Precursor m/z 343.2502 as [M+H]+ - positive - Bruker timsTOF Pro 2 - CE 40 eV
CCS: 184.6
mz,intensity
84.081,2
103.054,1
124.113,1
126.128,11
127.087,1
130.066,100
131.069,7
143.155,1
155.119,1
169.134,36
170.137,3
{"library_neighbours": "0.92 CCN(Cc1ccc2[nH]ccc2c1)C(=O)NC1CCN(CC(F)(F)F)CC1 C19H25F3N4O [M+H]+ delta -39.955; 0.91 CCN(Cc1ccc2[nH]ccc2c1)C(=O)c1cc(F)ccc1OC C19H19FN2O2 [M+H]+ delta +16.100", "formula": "C20H30N4O", "fragments": "169.134 C9H17N2O+, 130.066 C9H8N+, 126.128 C8H16N+", "smiles": "CCCN1CCC(NC(=O)N(CC)Cc2ccc3[nH]ccc3c2)CC1"}
